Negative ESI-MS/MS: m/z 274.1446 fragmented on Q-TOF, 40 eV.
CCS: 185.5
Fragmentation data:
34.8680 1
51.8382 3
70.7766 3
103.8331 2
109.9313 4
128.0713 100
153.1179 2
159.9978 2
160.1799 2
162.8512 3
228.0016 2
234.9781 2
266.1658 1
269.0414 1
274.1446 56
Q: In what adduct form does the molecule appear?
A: [M-H]-
Q: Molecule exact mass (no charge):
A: 275.1521
Q: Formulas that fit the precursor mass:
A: C14H23F2NS (-0.2 ppm), C16H21NO3 (-1.0 ppm), C11H22ClN5O (+2.1 ppm), C11H21F4NO2 (+3.8 ppm), C14H20F3NO (+7.9 ppm); 11 CHNOPSFCl formulas within 10 ppm
Q: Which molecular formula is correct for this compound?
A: C16H21NO3
Q: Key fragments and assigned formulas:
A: 128.0713 C6H10NO2-
Q: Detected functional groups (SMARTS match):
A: carboxylic acid; amide; benzene ring; piperidine
Q: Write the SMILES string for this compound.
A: Cc1cccc(C(C)C(=O)N2CCC(C(=O)O)CC2)c1
